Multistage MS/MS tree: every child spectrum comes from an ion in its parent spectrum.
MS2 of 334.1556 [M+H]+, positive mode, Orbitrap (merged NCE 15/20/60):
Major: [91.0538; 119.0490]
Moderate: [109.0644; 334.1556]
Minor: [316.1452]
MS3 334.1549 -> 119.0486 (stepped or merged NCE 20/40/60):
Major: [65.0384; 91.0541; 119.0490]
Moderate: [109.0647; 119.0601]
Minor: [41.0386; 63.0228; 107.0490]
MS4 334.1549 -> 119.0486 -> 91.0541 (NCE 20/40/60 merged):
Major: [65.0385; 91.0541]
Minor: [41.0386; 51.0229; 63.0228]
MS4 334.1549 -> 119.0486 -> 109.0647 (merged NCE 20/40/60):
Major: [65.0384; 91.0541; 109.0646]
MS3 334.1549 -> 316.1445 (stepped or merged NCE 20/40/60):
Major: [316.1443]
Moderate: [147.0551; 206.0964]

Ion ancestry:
C20H20N3O2+ -(C12H13N3O)-> C8H7O+ -(CO)-> C7H7+
C20H20N3O2+ -(H2O)-> C20H18N3O+
Formula: C20H19N3O2
Smiles: Cc1ccccc1C(=O)Nc1ccccc1Cc1nc(C2CC2)no1
